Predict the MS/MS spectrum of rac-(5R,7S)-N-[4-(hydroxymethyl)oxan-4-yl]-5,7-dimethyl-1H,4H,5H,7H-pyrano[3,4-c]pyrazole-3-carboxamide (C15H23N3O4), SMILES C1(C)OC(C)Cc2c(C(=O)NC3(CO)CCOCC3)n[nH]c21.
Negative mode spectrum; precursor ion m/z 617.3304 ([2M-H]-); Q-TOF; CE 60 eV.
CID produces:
strong (>30%): 264.135 [C13H18N3O3-] 308.161 [C15H22N3O4-]
weak (<5%): 107.061 [C6H7N2-] 151.087 [C8H11N2O-] 156.066 [C7H10NO3-]
CCS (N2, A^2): 244.4
